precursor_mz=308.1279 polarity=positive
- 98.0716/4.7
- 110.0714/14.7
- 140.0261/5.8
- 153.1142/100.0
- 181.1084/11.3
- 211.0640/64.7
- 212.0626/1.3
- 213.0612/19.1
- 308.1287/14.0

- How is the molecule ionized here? [M+H]+
- Deduce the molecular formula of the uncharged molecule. C14H18ClN5O
- Compound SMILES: Cc1nnc(CN(C)CC(=O)Nc2ccc(Cl)cc2)n1C
- Compound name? N-(4-chlorophenyl)-2-{[(4,5-dimethyl-4H-1,2,4-triazol-3-yl)methyl](methyl)amino}acetamide
- Instrument: Bruker timsTOF Pro 2
- Which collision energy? 20 eV
- Collision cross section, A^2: 178.6
